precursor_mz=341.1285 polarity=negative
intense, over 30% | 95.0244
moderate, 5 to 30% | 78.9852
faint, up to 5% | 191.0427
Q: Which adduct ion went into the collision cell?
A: [M-H]-
Q: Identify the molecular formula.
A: C14H22N4O4S
Q: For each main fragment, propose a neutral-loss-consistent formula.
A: 78.9852 CH3O2S-
Q: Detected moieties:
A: amide; sulfonamide; pyrimidine
Q: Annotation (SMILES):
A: CN(CC(=O)NC1CCC(Oc2ncccn2)CC1)S(C)(=O)=O
Q: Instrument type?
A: Orbitrap ID-X
Q: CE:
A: 20% (normalized)
